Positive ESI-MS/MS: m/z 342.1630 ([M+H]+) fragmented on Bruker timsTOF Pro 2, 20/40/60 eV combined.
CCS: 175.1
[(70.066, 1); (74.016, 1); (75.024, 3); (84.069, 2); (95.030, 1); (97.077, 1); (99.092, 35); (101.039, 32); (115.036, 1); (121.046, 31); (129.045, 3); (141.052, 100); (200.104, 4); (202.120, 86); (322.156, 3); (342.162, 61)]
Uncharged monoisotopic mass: 341.1551. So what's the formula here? C16H21F2N3O3. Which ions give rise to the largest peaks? 202.120 C8H16N3O3+, 141.052 C8H7F2+, 99.092 C5H11N2+. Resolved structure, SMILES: CC(c1ccc(F)cc1F)N1CCN(CC(=O)NCC(=O)O)CC1.
